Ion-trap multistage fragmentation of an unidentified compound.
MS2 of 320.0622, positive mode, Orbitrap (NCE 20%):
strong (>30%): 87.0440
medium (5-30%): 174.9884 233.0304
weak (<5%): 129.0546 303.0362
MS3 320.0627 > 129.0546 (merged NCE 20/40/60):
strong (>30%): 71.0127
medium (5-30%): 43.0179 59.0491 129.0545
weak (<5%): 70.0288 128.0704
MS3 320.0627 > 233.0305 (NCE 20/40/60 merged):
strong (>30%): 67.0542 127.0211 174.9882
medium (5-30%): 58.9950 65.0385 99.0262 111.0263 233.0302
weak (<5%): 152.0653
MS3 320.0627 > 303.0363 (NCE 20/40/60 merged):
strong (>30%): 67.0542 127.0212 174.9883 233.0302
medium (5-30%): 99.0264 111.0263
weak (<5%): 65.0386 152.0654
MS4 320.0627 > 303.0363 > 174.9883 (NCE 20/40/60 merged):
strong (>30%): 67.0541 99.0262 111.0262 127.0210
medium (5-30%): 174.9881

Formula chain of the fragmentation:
C12H18NO5S2+ -(C6H9NO2S2)-> C6H9O3+
C12H18NO5S2+ -(H3N)-> C12H15O5S2+ -(C6H8O3)-> C6H7O2S2+
ADDUCT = [M+H]+
FORMULA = C12H17NO5S2
SMILES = C(C(=O)NS(=O)(=O)c1cc(C)c(C)s1)C1OCCCO1
